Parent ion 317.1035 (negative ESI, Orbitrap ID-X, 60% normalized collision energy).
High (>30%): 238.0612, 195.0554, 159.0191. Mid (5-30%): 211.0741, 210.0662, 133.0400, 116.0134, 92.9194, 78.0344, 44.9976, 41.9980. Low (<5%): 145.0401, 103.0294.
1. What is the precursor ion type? [M-H]-
2. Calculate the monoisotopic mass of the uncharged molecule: 318.1117
3. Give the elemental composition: C18H14N4O2
4. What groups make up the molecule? amide, benzene ring, pyridine
5. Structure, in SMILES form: O=C(Nc1ccccc1NC(=O)c1ccncc1)c1ccncc1
6. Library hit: N,N'-(1,2-Phenylene)diisonicotinamide
